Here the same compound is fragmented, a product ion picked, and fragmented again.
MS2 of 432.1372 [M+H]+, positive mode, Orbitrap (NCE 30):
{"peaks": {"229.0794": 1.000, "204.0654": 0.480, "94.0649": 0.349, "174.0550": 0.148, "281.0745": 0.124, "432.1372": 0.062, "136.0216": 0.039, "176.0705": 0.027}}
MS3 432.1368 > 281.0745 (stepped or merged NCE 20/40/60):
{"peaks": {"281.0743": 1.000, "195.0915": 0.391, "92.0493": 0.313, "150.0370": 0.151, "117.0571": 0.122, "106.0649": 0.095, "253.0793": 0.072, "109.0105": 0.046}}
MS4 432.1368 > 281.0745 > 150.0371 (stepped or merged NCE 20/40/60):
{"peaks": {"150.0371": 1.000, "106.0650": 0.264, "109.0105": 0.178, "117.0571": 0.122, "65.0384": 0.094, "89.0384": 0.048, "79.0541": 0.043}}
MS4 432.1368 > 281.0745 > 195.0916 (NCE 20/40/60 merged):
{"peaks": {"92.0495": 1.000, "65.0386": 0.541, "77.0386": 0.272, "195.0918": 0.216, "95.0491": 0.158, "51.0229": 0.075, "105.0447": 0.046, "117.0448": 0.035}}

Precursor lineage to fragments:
C24H22N3O3S+ -(C8H9NO2)-> C16H13N2OS+ -(C8H5NO)-> C8H8NS+
C24H22N3O3S+ -(C8H9NO2)-> C16H13N2OS+ -(C3H2OS)-> C13H11N2+
1. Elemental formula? C24H21N3O3S
2. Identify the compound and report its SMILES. COc1ccccc1NC(=O)CC1SC(=Nc2ccccc2)N(c2ccccc2)C1=O
